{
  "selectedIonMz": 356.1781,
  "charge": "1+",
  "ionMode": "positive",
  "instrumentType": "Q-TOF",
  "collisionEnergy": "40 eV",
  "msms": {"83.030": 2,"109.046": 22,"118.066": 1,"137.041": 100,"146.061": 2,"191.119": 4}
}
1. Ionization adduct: [M+H]+
2. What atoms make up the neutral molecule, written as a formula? C20H22FN3O2
3. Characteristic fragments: 109.046 = fluorobenzyl
4. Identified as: N-{[(2R,3S)-1-ethyl-5-oxo-2-(pyridin-3-yl)pyrrolidin-3-yl]methyl}-4-fluoro-2-methylbenzamide
5. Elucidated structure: CCN1C(=O)CC(CNC(=O)c2ccc(F)cc2C)C1c1cccnc1
